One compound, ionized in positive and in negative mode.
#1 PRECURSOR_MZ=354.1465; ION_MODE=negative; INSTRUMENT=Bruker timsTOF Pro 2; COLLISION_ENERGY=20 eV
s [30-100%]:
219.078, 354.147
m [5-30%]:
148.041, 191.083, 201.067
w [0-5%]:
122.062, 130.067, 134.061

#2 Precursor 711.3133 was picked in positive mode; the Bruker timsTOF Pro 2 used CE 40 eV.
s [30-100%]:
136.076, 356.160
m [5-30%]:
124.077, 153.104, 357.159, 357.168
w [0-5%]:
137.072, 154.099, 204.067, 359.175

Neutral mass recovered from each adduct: 355.1538 from 354.1465 as [M-H]-; 355.1530 from 711.3133 as [2M+H]+.
State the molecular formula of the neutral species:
C19H21N3O4
Which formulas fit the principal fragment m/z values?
from the [2M+H]+ precursor, 356.160 C19H22N3O4+; 153.104 C8H13N2O+; 136.076 C8H10NO+; 124.077 C7H10NO+
Any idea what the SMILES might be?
O=C(CN1C(=O)C(C)Oc2ccccc21)NCc1c(C)cc(C)[nH]c1=O
